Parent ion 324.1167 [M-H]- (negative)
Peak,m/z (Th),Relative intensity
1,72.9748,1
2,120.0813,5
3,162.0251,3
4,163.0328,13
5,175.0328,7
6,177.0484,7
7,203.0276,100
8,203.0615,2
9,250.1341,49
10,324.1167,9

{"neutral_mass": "325.1249", "candidate_formulas": "C10H23N5O3S2 (-0.8 ppm), C10H20F5N3OS (-2.3 ppm), C18H19N3OS (-2.8 ppm), C10H17F6N3O2 (+4.6 ppm); 25 CHNOPSFCl formulas within 5 ppm", "formula": "C18H19N3OS", "precursor_ion": "C18H18N3OS-", "smiles": "Cc1ccc2nc(SCC(=O)Nc3ccc(C)c(C)c3)[nH]c2c1", "name": "N-(3,4-dimethylphenyl)-2-[(5-methyl-1H-benzimidazol-2-yl)sulfanyl]acetamide", "instrument": "Orbitrap ID-X", "collision_energy": "30% (normalized)"}
